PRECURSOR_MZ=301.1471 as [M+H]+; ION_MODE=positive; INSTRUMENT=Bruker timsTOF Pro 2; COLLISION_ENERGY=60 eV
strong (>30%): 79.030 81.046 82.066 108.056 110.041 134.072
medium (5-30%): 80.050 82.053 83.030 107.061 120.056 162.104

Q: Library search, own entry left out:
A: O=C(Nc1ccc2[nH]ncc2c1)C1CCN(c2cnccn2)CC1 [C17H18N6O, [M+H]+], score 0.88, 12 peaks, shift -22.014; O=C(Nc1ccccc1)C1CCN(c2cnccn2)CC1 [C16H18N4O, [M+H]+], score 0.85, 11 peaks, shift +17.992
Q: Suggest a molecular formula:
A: C16H17FN4O
Q: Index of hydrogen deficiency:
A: 10
Q: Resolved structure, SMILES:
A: O=C(Nc1ccccc1F)C1CCN(c2cnccn2)CC1
